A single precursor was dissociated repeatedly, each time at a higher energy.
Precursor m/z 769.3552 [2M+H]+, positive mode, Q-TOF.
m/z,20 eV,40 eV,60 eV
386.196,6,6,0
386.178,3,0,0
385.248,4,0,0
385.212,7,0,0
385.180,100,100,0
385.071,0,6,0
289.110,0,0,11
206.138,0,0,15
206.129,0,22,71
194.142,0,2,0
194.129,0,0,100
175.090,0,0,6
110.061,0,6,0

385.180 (C19H25N6OS+) dominates at low energy and 194.129 (C10H16N3O+) at high energy.
Question: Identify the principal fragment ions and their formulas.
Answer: 385.180 C19H25N6OS+, 289.110 C14H17N4OS+, 206.129 C11H16N3O+, 194.129 C10H16N3O+
Question: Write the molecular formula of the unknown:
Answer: C19H24N6OS
Question: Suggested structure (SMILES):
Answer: CCc1cc2c(NCC3CC(=O)N(C)C3c3cnn(C)c3C)ncnc2s1
